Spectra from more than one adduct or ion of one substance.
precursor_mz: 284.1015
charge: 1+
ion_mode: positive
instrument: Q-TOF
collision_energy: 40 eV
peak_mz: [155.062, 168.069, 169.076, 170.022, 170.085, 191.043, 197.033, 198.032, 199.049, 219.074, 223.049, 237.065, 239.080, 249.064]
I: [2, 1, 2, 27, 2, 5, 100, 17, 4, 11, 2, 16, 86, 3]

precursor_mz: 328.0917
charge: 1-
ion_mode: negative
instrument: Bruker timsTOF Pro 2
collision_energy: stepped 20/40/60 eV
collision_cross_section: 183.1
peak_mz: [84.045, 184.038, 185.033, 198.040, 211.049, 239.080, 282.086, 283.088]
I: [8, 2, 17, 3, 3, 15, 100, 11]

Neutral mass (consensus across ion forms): 283.0942 from 284.1015 as [M+H]+; 283.0935 from 328.0917 as [M+HCOO]-
formula: C13H12F3N3O
fragments: from the [M+H]+ precursor, 239.080 C12H10F3N2+, 237.065 C12H8F3N2+, 199.049 C9H6F3N2+, 197.033 C9H4F3N2+, 170.022 C8H3F3N+
smiles: N#Cc1ccc(N2CCC(C(N)=O)C2)cc1C(F)(F)F
name: 1-[4-cyano-3-(trifluoromethyl)phenyl]pyrrolidine-3-carboxamide
